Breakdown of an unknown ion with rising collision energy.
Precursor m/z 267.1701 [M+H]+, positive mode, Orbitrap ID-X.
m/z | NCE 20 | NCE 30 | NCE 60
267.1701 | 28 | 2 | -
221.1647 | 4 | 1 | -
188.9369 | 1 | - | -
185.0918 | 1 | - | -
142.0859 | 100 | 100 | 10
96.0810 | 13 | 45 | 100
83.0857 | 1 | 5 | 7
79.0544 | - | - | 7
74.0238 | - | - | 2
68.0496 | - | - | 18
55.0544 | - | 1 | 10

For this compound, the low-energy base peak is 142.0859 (C7H12NO2+) and the high-energy base peak is 96.0810 (C6H10N+).
{"formula": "C14H22N2O3", "smiles": "O=C(O)C1C2CCC(C2)N1C(=O)NC1CCCCC1"}
